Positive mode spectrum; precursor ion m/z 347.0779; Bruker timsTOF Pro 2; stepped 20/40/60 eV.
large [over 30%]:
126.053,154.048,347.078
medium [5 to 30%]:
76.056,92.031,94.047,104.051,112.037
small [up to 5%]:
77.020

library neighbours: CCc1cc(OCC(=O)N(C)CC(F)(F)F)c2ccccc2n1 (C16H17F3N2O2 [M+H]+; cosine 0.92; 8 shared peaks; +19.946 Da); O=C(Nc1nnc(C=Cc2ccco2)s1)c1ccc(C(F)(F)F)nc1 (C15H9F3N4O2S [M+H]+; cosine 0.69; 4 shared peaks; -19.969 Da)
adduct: [M+H]+
candidate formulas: C11H10N10O2S (-0.8 ppm), C15H14ClF3N2O2 (+3.0 ppm), C12H11N8O3P (+4.2 ppm); 114 CHNOPSFCl formulas within 10 ppm
formula: C15H14ClF3N2O2
name: 2-[(6-chloro-2-methylquinolin-4-yl)oxy]-N-methyl-N-(2,2,2-trifluoroethyl)acetamide
smiles: Cc1cc(OCC(=O)N(C)CC(F)(F)F)c2cc(Cl)ccc2n1
